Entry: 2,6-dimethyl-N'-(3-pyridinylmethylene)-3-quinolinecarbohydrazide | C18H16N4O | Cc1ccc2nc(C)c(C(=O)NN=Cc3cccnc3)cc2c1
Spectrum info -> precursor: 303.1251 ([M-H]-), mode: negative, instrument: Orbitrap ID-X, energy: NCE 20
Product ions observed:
tall (> 30 %): 303.123 | medium (5–30 %): 41.998, 118.029, 181.076, 275.117 | short (≤ 5 %): 156.081, 199.086, 273.101
